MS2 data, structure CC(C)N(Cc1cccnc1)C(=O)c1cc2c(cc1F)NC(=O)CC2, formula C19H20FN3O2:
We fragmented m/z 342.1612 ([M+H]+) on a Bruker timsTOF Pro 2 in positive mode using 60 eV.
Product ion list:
{"peak_list": [[192.046, 1000, "C10H7FNO2+"], [136.057, 461, "C8H7FN+"], [94.066, 435], [164.051, 416, "C9H7FNO+"], [150.036, 257, "C8H5FNO+"], [93.058, 245], [191.062, 135, "C10H8FN2O+"], [107.061, 118, "C6H7N2+"], [122.041, 108, "C7H5FN+"], [135.049, 107, "C8H6FN+"], [92.050, 104], [109.046, 96, "C7H6F+"], [116.050, 51], [80.050, 39, "C5H6N+"], [149.052, 35], [67.054, 27], [143.061, 26], [95.029, 25, "C6H4F+"], [78.034, 24, "C5H4N+"]]}
CCS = 189.2
